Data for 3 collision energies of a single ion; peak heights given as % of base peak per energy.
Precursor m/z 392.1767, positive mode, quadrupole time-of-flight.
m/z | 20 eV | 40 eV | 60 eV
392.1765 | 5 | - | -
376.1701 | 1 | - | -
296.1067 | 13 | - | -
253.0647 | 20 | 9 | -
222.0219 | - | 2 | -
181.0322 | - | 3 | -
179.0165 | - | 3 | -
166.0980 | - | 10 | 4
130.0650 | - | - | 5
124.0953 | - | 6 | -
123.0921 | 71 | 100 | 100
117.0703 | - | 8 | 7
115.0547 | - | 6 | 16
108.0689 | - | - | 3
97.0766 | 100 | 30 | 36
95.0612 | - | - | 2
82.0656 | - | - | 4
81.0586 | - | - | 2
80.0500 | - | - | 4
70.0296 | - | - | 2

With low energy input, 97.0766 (C5H9N2+) is the prominent product ion; with high energy input, 123.0921 (C7H11N2+) is.
Anyone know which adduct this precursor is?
[M+H]+
Fragment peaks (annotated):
296.1067 C13H18N3O3S+; 253.0647 C11H13N2O3S+; 123.0921 C7H11N2+; 115.0547 C9H7+; 97.0766 C5H9N2+
Candidate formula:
C18H25N5O3S
Deduced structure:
CNS(=O)(=O)c1cccc2c1CCN(C(=O)NC(C)c1cnn(C)c1C)C2
